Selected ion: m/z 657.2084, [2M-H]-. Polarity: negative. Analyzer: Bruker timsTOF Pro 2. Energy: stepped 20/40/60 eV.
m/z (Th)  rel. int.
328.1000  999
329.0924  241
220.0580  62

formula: C15H17F2NO5
fragments: 328.1000 C15H16F2NO5-; 220.0580 C12H8F2NO-
smiles: COCC1(C(=O)O)CCN(C(=O)c2c(F)ccc(F)c2OC)C1
